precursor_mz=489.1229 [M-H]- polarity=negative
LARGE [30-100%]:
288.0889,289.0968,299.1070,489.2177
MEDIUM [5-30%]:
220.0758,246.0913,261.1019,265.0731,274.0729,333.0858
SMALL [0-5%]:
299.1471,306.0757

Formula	C27H23ClN2O5
Instrument	Orbitrap ID-X
Collision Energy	NCE 30%
